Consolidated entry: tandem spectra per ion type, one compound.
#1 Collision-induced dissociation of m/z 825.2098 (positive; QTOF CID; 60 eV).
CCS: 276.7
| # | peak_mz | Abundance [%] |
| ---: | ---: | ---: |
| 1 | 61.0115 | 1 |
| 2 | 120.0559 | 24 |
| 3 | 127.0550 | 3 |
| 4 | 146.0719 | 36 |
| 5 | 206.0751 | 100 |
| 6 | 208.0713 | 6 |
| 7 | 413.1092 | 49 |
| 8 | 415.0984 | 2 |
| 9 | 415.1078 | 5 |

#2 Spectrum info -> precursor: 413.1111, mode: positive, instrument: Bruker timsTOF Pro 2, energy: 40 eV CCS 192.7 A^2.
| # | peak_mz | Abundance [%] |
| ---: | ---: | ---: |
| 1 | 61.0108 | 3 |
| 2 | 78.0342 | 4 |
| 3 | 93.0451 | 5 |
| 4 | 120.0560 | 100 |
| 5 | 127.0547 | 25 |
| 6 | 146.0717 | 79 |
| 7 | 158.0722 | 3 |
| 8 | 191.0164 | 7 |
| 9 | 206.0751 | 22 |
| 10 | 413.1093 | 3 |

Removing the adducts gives 412.1013 from 825.2098 as [2M+H]+; 412.1038 from 413.1111 as [M+H]+.
1. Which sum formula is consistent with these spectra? C20H20N4O2S2
2. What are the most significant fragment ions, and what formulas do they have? from the [M+H]+ precursor, 206.0751 C10H12N3S+; 191.0164 C10H7O2S+; 146.0717 C8H8N3+; 127.0547 C10H7+; 120.0560 C6H6N3+
3. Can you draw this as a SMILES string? CSCCC(NS(=O)(=O)c1cccc2ccccc12)c1nnc2ccccn12
